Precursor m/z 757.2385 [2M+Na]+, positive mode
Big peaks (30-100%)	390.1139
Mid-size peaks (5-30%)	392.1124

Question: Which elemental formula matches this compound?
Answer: C21H21NO3S
Question: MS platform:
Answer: Bruker timsTOF Pro 2
Question: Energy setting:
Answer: 20/40/60 eV combined
Question: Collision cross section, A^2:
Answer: 260.1
